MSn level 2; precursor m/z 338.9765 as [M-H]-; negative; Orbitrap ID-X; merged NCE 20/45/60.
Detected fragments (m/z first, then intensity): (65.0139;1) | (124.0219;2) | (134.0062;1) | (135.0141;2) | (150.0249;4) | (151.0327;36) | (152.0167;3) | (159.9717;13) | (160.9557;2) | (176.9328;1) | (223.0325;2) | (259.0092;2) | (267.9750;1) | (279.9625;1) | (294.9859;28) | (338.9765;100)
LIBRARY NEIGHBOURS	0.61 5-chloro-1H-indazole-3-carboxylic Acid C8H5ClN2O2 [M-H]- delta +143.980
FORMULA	C14H10Cl2N2O2S
FRAGMENTS	294.9859 C13H9Cl2N2S-
RDBE	10
SMILES	Cc1sc2[nH]c(=O)n(-c3ccc(Cl)c(Cl)c3)c(=O)c2c1C
NAME	3-(3,4-dichlorophenyl)-5,6-dimethylthieno[2,3-d]pyrimidine-2,4(1H,3H)-dione
